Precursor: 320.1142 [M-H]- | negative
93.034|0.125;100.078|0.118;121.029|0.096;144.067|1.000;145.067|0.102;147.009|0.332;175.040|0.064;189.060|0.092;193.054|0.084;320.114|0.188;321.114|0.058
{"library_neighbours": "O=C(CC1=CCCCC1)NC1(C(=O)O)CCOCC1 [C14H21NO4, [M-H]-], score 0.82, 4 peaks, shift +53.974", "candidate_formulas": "C7H21F2N7OS2 (-0.7 ppm), C16H19NO6 (+0.7 ppm), C12H23F4NS2 (+2.1 ppm), C13H24Cl2F3N (-7.2 ppm), C10H17F2N7OS (+9.8 ppm); 46 CHNOPSFCl formulas within 10 ppm", "formula": "C16H19NO6", "smiles": "O=C(O)CC1CN(C(=O)Cc2ccc3c(c2)OCCO3)CCO1", "name": "2-{4-[2-(2,3-dihydro-1,4-benzodioxin-6-yl)acetyl]morpholin-2-yl}acetic acid", "instrument": "Bruker timsTOF Pro 2", "collision_energy": "stepped 20/40/60 eV", "ccs": "182.2"}
